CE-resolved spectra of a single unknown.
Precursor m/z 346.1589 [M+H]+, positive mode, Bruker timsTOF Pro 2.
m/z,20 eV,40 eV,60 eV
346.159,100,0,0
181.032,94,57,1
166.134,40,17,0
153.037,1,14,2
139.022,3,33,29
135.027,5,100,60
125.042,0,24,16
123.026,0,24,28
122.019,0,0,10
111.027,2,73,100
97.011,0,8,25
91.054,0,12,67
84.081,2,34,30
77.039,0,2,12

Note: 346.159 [C18H24N3O2S+] is the top peak at low CE, replaced by 111.027 [C6H7S+] once the energy is high.
{"fragments": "181.032 C9H9O2S+, 166.134 C9H16N3+, 153.037 C8H9OS+, 139.022 C7H7OS+, 135.027 C8H7S+, 125.042 C7H9S+, 123.026 C7H7S+, 122.019 C7H6S+", "formula": "C18H23N3O2S", "smiles": "Cc1cnn(C2CCCN(C(=O)CC3OCCc4ccsc43)C2)c1", "name": "1-[3-(4-methyl-1H-pyrazol-1-yl)piperidin-1-yl]-2-{4H,5H,7H-thieno[2,3-c]pyran-7-yl}ethan-1-one"}
